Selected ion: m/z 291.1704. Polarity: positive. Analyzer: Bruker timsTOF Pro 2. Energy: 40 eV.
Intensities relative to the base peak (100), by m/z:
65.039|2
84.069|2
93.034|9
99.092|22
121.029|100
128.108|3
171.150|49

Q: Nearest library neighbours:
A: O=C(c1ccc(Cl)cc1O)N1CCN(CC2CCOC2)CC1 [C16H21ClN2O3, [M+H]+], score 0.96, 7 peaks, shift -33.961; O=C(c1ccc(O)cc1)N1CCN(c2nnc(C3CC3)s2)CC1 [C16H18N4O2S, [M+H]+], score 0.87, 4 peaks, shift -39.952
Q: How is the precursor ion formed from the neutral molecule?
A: [M+H]+
Q: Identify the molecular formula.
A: C16H22N2O3
Q: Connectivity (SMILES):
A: O=C(c1ccccc1O)N1CCN(CC2CCOC2)CC1
